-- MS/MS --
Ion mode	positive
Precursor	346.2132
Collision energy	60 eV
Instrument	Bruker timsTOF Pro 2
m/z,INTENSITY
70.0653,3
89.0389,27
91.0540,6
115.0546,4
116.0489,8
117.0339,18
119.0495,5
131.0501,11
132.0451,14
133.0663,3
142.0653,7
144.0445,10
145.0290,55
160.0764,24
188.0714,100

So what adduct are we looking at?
[M+H]+
Which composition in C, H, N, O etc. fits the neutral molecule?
C19H27N3O3
Identify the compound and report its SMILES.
CN1CC(C(=O)NCCN2CCOCC2(C)C)c2ccccc2C1=O
